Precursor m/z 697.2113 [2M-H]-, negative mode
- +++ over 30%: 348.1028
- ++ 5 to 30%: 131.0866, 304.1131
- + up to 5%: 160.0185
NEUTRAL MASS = 349.1096
FORMULA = C16H19N3O4S
FRAGMENTS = 160.0185 C4H6N3O2S-; 131.0866 C10H11-
SMILES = Cc1cccc(C2CN(S(=O)(=O)c3cnn(C)c3)CC2C(=O)O)c1
INSTRUMENT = Bruker timsTOF Pro 2
COLLISION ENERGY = 20/40/60 eV combined
CCS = 242.3
